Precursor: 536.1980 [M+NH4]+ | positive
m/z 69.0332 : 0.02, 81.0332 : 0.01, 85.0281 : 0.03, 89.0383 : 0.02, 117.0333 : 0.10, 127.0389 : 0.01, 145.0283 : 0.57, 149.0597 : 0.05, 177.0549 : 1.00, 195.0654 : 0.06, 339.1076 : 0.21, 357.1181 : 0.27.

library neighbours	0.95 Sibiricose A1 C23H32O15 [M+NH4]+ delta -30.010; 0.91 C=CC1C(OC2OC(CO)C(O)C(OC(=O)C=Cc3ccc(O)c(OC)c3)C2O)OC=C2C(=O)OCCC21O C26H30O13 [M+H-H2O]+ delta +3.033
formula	C22H30O14
np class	Shikimates and Phenylpropanoids; Phenylpropanoids (C6-C3); Cinnamic acids and derivatives
groups	ester, phenol, alcohol, methoxy, glycoside, benzene ring
smiles	COc1cc(C=CC(=O)OCC2OC(OC3(CO)OC(CO)C(O)C3O)C(O)C(O)C2O)ccc1O
name	Arillatose B
reported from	Beta vulgaris
instrument	Orbitrap ID-X
collision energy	stepped or merged NCE 15/20/60
